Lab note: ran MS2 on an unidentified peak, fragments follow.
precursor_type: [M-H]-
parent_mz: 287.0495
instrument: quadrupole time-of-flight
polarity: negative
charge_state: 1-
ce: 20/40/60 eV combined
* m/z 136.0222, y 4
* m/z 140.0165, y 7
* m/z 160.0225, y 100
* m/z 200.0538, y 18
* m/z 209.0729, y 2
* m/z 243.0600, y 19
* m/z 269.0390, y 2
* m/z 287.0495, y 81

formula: C14H12N2O3S
smiles: O=C(NC1(C(=O)O)CC1)c1csc(-c2ccccc2)n1
